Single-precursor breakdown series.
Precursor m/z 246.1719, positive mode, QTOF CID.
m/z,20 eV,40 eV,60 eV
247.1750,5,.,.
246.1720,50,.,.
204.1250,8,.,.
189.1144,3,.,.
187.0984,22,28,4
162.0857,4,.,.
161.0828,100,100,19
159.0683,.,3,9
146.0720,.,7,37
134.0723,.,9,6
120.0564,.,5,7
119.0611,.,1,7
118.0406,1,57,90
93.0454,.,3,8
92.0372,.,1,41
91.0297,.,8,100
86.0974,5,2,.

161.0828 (C8H9N4+) dominates at low energy and 91.0297 (C5H3N2+) at high energy.
1. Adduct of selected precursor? [M+H]+
2. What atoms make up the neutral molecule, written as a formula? C13H19N5
3. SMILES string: C(C)(C)N1CCN(c2cc(C#N)nc(C)n2)CC1
